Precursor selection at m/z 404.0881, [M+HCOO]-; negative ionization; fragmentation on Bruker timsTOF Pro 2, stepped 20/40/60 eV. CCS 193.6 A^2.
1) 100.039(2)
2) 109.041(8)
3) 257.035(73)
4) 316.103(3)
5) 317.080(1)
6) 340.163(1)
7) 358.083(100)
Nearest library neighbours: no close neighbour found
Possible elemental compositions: C15H13F4N3O3 (+1.7 ppm), C13H15F6N3S (+2.3 ppm), C14H18ClN3O6 (+4.1 ppm), C12H24Cl2N3O3P (-9.3 ppm); 110 CHNOPSFCl formulas within 10 ppm
Best-fit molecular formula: C15H13F4N3O3
Annotate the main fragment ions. 358.083 C15H12F4N3O3-
Neutral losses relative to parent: CH2O2 (formic acid from the adduct) to 358.083
What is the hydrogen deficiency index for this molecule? 9
Which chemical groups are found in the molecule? amide; alcohol; benzene ring; pyrrolidine; trifluoromethyl; aryl fluoride
Structure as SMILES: CC(=O)N1CC(O)CC1c1nc(-c2cc(F)ccc2C(F)(F)F)no1
